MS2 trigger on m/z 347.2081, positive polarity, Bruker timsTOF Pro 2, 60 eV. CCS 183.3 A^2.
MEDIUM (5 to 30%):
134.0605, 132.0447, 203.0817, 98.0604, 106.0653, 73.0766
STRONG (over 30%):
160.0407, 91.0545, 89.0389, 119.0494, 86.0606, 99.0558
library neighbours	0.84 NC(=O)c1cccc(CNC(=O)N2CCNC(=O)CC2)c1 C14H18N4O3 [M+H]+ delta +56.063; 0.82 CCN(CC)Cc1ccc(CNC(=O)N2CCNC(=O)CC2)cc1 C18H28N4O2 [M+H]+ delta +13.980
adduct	[M+H]+
neutral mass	346.2005
formula	C18H26N4O3
fragments	160.0407 C9H6NO2+, 134.0605 C8H8NO+, 132.0447 C8H6NO+, 119.0494 C8H7O+, 99.0558 C4H7N2O+, 91.0545 C7H7+, 89.0389 C7H5+, 86.0606 C4H8NO+
diagnostic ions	91.0545 = benzyl/tropylium
smiles	CCC(C)NC(=O)c1cccc(CNC(=O)N2CCNC(=O)CC2)c1
